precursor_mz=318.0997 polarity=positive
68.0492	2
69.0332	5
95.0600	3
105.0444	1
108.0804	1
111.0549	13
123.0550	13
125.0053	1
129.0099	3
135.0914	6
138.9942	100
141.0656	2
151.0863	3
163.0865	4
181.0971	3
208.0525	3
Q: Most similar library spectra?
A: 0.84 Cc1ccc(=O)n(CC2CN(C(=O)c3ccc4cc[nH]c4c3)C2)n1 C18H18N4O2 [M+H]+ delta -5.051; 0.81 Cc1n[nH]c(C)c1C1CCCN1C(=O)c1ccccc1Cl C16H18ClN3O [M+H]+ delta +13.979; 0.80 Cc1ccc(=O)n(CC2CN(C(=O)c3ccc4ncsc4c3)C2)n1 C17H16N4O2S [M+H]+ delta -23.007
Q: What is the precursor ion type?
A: [M+H]+
Q: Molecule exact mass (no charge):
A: 317.0931
Q: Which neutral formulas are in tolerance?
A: C14H12FN5O3 (0.0 ppm), C16H16ClN3O2 (-2.1 ppm), C13H19NO6S (-2.8 ppm), C9H12F5N5O2 (+4.1 ppm); 25 CHNOPSFCl formulas within 5 ppm
Q: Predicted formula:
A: C16H16ClN3O2
Q: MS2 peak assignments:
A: 138.9942 C7H4ClO+; 123.0550 C6H7N2O+; 111.0549 C5H7N2O+
Q: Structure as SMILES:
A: Cc1ccc(=O)n(CC2CN(C(=O)c3ccccc3Cl)C2)n1
Q: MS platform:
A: Orbitrap ID-X
Q: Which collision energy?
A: NCE 60
